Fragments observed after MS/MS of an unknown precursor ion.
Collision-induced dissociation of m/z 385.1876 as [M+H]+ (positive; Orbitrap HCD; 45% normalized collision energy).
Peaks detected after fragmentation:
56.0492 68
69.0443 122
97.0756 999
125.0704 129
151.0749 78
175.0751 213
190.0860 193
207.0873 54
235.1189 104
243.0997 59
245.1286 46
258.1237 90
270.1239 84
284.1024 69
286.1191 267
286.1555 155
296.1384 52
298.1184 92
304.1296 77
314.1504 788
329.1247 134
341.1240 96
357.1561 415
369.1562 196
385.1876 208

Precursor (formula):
C20H25N4O4+
m/z 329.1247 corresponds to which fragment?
C16H17N4O4+
Which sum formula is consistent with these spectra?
C20H24N4O4
Degrees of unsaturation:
11
What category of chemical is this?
Imidazopyrimidines / Purines and purine derivatives
Functional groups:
methoxy, benzene ring, imidazole, pyrimidine
Substance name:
Istradefylline
Connectivity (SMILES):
n1(C)c(C=Cc2ccc(OC)c(OC)c2)nc2c1c(=O)n(CC)c(=O)n2CC
